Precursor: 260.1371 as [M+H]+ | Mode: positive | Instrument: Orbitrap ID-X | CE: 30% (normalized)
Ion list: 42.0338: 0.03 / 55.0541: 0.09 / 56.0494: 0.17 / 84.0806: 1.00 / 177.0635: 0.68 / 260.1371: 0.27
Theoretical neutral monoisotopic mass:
259.1296
Precursor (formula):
C12H17F3N3+
What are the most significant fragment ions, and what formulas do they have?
177.0635 C7H8F3N2+; 84.0806 C5H10N+; 56.0494 C3H6N+; 55.0541 C4H7+
Fragment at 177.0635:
C7H8F3N2+
Going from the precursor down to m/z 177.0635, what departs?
C5H9N
Fingerprint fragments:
84.0806 = tetrahydropyridinium (piperidine type)
Q: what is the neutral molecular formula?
C12H16F3N3
What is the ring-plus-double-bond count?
5
Moieties:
secondary amine, pyridine, piperidine, trifluoromethyl
Propose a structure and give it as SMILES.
CN(c1ccnc(C(F)(F)F)c1)C1CCNCC1
